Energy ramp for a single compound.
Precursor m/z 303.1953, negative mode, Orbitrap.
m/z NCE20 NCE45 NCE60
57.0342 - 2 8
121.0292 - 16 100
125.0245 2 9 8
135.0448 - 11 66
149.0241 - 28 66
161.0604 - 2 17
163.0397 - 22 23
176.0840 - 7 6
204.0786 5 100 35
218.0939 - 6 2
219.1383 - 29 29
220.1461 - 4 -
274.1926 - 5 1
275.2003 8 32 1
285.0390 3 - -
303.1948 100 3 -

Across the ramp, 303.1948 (C19H27O3-) is the base peak at the low end and 121.0292 (C7H5O2-) at the high end.
- Adduct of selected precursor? [M-H]-
- Interpreted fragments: 275.2003 C18H27O2-, 219.1383 C14H19O2-, 204.0786 C12H12O3-, 163.0397 C9H7O3-, 161.0604 C10H9O2-, 149.0241 C8H5O3-, 135.0448 C8H7O2-, 121.0292 C7H5O2-
- Neutral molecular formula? C19H28O3
- Which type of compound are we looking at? Prenol lipids / Quinone and hydroquinone lipids
- Proposed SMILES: CCCCCCCc1c(O)cc(CC=C(C)C)c(O)c1C=O
- Best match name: Flavoglaucin
- Taxonomic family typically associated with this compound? Trichocomaceae
